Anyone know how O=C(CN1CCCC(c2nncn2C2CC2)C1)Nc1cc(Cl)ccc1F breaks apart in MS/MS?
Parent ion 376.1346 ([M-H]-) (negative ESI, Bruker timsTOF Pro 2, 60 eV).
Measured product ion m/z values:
mz,intensity,formula
74.0046,5,
81.0337,3,C5H5O-
94.0412,3,C4H4N3-
96.0570,7,C4H6N3-
108.0558,3,C5H6N3-
116.0136,28,C7H2NO-
144.0023,3,C6H4ClFN-
149.0814,2,C7H9N4-
151.9904,100,C7H3ClNO-
166.0072,5,C8H5ClNO-
193.0168,3,C9H6ClN2O-
CCS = 185.9
